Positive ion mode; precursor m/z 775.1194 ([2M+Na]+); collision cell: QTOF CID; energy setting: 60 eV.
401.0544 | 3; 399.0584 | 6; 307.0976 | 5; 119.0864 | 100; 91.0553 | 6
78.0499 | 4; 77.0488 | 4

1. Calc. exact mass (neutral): 376.0648
2. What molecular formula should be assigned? C18H17ClN2O3S
3. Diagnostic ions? 91.0553 = benzyl/tropylium
4. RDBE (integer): 11
5. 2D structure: Cc1ccc(C)c(CS(=O)(=O)Cc2nc(-c3ccc(Cl)cc3)no2)c1
